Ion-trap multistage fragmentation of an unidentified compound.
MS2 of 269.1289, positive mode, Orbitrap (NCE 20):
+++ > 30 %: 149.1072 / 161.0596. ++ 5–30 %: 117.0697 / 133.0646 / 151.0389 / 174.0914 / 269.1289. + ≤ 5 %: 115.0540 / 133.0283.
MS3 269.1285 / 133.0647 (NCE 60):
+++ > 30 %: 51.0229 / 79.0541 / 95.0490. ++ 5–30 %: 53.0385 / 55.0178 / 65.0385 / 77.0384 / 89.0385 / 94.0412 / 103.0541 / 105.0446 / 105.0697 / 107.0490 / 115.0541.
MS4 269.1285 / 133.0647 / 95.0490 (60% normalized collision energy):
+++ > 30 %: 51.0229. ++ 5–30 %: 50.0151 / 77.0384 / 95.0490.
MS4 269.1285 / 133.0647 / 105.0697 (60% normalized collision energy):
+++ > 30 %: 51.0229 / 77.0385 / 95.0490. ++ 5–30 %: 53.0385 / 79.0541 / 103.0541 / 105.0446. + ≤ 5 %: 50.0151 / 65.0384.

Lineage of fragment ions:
C16H17N2O2+, minus C7H8N2O gives C9H9O+, minus C3H2 gives C6H7O+
C16H17N2O2+, minus C7H8N2O gives C9H9O+, minus CO gives C8H9+
{"adduct": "[M+H]+", "formula": "C16H16N2O2", "smiles": "CN(C(=O)c1ccccc1OC1CC1)c1ccccn1"}
